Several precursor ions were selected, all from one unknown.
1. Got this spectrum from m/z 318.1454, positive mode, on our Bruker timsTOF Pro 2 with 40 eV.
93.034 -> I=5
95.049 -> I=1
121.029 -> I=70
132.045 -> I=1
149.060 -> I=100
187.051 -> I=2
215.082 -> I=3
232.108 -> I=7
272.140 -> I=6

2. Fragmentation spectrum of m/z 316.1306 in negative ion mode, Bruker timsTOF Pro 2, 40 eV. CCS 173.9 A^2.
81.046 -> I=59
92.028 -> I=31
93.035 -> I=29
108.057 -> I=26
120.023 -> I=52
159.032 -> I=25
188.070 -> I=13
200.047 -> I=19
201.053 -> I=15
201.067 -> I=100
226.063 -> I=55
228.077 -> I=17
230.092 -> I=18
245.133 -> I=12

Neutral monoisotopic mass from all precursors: 317.1381 from 318.1454 as [M+H]+, 317.1379 from 316.1306 as [M-H]-.
Neutral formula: C16H19N3O4. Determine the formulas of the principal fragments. from the [M+H]+ precursor, 272.140 C15H18N3O2+, 232.108 C12H14N3O2+, 149.060 C9H9O2+, 121.029 C7H5O2+, 93.034 C6H5O+. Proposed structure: c1cc(C(=O)Nc2cnn(C(C)(C)C(=O)O)c2)ccc1OCC.
